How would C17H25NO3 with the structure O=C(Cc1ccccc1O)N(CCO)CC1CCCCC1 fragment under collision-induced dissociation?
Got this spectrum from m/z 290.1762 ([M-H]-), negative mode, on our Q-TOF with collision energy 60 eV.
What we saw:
77.0398 49 C6H5-
105.0347 13 C7H5O-
106.0427 3 C7H6O-
107.0505 37 C7H7O-
133.0300 100 C8H5O2-
